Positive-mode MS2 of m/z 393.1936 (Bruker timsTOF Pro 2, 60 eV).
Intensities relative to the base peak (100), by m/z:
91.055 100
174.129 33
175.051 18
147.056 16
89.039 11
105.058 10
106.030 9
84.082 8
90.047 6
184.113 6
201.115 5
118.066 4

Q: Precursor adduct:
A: [M+H]+
Q: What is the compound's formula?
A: C22H24N4O3
Q: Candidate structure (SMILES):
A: C1CCN(C(=O)c2ccc(CNC(=O)c3cc(C)nc4onc(C)c34)cc2)CC1
Q: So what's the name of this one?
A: 3,6-dimethyl-N-{[4-(piperidine-1-carbonyl)phenyl]methyl}-[1,2]oxazolo[5,4-b]pyridine-4-carboxamide
